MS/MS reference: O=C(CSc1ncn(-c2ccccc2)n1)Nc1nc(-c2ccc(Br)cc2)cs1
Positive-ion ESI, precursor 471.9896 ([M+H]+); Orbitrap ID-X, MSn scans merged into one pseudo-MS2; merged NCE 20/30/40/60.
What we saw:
strong (>30%): 104.0494 190.0433 [C9H8N3S+] 218.0384 [C10H8N3OS+]
medium (5-30%): 163.0324 176.0403 [C9H8N2S+] 178.0433 [C8H8N3S+] 208.0541 254.9587 [C9H8BrN2S+]
